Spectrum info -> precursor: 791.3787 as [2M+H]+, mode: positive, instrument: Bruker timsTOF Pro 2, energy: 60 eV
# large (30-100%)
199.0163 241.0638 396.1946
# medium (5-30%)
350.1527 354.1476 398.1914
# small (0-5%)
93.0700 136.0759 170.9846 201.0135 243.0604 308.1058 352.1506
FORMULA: C21H30ClNO4
SMILES: CCCOc1c(Cl)cc(C(=O)N2CCC3(CC(OCC)C3)C2)cc1OCC
